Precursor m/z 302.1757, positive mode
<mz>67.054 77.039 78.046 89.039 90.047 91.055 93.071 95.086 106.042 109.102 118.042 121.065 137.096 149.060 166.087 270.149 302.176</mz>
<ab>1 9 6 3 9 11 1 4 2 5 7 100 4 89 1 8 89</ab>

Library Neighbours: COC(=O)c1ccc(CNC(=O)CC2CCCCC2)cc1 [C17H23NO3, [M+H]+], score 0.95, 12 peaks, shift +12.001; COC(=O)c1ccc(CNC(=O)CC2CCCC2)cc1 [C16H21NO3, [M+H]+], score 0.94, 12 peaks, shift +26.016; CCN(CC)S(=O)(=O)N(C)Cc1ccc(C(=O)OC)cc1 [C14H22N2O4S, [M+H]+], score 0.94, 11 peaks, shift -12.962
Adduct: [M+H]+
Formula: C18H23NO3
Smiles: COC(=O)c1ccc(CNC(=O)CC2CC3CCC2C3)cc1
Instrument: Bruker timsTOF Pro 2
Collision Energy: stepped 20/40/60 eV
Ccs: 182.6
